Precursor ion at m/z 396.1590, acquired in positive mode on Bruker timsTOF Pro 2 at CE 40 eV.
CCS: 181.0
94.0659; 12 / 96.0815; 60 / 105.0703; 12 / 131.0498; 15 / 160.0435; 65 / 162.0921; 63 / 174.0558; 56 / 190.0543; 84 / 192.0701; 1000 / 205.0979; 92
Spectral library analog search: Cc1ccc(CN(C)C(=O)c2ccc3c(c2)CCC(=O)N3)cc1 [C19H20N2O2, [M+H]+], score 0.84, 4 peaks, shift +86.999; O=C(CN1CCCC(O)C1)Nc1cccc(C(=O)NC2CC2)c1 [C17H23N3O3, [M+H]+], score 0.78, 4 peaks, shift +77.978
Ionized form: [M+H]+
Which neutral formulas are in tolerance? C18H25N3O5S (+0.6 ppm), C18H31ClFNOS2 (-0.6 ppm), C15H26FN3O6S (-2.3 ppm); 118 CHNOPSFCl formulas within 10 ppm
What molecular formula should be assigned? C18H25N3O5S
Annotate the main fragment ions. 205.0979 C11H13N2O2+, 192.0701 C7H14NO3S+, 190.0543 C7H12NO3S+
Degrees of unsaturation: 8
Deduced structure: CNC(=O)c1cccc(CCNC(=O)N2CC3C(OC)CS(=O)(=O)C3C2)c1
